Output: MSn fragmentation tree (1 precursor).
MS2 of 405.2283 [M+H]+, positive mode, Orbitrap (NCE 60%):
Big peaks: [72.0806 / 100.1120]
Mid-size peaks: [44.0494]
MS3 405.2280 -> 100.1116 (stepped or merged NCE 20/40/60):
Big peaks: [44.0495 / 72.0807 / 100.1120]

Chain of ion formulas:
C24H29N4O2+ -(C18H15N3O2)-> C6H14N+
Q: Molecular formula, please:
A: C24H28N4O2
Q: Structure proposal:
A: c1ccc2c(c1)n1c(C(C)=O)c(-c3ccc(OC)cc3)nc1n2CCN(CC)CC
